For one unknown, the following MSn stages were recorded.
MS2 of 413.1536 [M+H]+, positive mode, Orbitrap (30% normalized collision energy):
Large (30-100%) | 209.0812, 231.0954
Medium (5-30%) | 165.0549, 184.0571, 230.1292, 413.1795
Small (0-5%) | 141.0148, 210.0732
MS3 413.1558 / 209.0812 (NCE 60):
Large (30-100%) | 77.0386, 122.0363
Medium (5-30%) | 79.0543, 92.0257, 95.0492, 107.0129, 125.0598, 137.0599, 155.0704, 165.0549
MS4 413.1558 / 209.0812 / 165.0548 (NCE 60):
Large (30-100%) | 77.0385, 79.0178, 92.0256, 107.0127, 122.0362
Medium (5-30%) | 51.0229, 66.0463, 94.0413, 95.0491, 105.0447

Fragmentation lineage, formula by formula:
C22H25N2O4S+, minus C11H12N2S gives C11H13O4+, minus C2H4O gives C9H9O3+
{"formula": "C22H24N2O4S", "smiles": "COc1cc(OC)cc(C(=O)OCCSc2nc(C)c3cc(C)c(C)cc3n2)c1"}
